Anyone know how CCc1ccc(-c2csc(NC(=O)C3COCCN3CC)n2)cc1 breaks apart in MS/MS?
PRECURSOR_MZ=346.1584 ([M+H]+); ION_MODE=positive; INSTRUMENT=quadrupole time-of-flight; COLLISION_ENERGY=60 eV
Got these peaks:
Ion m/z | abundance | ion
84.0815 | 0.48 | C5H10N+
85.0531 | 0.02 | C4H7NO+
86.0605 | 0.03 | C4H8NO+
86.0970 | 0.14 | C5H12N+
114.0919 | 1.00 | C6H12NO+
135.0265 | 0.02 | 
205.0797 | 0.02 | C11H13N2S+
